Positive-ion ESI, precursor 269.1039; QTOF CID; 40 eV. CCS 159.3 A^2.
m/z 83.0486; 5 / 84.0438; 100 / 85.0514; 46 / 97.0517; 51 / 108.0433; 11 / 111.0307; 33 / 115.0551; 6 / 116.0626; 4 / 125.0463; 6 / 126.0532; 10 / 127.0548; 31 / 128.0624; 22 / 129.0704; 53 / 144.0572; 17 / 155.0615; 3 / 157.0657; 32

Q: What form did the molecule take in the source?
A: [M+H]+
Q: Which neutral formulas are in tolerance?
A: C11H21FO2S2 (-0.3 ppm), C8H18Cl2N6 (-1.4 ppm), C14H12N4O2 (+2.2 ppm), C8H14F2N4O4 (-6.3 ppm), C11H18F2O3S (+8.0 ppm); 21 CHNOPSFCl formulas within 10 ppm
Q: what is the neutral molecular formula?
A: C14H12N4O2
Q: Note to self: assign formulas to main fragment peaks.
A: 129.0704 C10H9+, 97.0517 C3H5N4+, 85.0514 C2H5N4+
Q: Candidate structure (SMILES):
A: O=C(COc1cccc2ccccc12)Nc1nnc[nH]1
